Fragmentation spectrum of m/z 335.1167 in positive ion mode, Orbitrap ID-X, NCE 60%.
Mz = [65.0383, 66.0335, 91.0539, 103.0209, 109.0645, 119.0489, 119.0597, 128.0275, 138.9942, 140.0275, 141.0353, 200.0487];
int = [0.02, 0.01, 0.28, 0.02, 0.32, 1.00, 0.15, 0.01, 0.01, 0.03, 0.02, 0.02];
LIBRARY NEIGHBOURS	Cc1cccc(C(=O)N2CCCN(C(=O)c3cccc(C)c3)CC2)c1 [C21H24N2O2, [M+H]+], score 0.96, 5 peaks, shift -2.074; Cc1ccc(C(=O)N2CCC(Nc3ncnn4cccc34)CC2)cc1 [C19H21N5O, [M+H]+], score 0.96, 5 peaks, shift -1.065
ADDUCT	[M+H]+
CANDIDATE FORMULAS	C15H18N4O3S (-1.6 ppm), C9H17F3N4O6 (-1.8 ppm), C15H15F5N2O (-3.1 ppm); 36 CHNOPSFCl formulas within 5 ppm
FORMULA	C15H18N4O3S
FRAGMENTS	140.0275 C5H6N3S+; 119.0489 C8H7O+; 91.0539 C7H7+
SMILES	COC(=O)CSc1nnc(CNC(=O)c2cccc(C)c2)n1C
